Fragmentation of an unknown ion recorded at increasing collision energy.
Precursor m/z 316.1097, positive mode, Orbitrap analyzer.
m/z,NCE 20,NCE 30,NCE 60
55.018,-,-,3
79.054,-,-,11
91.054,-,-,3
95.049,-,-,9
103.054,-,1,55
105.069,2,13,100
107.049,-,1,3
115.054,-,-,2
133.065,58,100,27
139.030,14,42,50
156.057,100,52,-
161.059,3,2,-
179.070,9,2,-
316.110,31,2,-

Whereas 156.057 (C8H11ClN+) is the most intense fragment under gentle conditions, 105.069 (C8H9+) prevails under harsh ones.
{"adduct": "[M+H]+", "fragments": "156.057 C8H11ClN+, 139.030 C8H8Cl+, 133.065 C9H9O+, 105.069 C8H9+, 103.054 C8H7+, 79.054 C6H7+", "formula": "C18H18ClNO2", "smiles": "O=C(NCCc1cccc(Cl)c1)C1COc2ccccc2C1"}
